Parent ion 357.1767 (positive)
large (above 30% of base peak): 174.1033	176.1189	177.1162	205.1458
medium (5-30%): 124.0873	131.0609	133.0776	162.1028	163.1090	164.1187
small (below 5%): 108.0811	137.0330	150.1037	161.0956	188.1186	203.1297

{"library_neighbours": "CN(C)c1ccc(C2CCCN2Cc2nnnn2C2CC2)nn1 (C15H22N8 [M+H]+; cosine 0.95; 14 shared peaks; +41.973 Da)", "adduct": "[M+H]+", "neutral_mass": "356.1685", "formula": "C14H19F3N8", "smiles": "CN(C)c1ccc(C2CCCN2Cc2nnnn2CC(F)(F)F)nn1", "instrument": "Bruker timsTOF Pro 2", "collision_energy": "40 eV", "ccs": "178.0"}
